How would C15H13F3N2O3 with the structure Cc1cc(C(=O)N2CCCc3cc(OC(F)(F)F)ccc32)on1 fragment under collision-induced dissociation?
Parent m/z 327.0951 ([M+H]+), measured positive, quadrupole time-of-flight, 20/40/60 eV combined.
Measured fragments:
strong (>30%): 82.0291 [C4H4NO+] 327.0961 [C15H14F3N2O3+]
medium (5-30%): 110.0240 [C5H4NO2+] 116.0500 [C8H6N+] 202.0478 [C9H7F3NO+] 216.0272 [C9H5F3NO2+] 216.0640 [C10H9F3NO+] 217.0708 [C10H10F3NO+]
weak (<5%): 103.0546 [C8H7+] 130.0656 [C9H8N+] 131.0724 133.0474 148.0759 [C9H10NO+] 201.0402 [C9H6F3NO+] 226.0479 [C11H7F3NO+] 230.0428 [C10H7F3NO2+] 244.0586 [C11H9F3NO2+] 257.0899 [C12H12F3N2O+]
CCS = 168.5
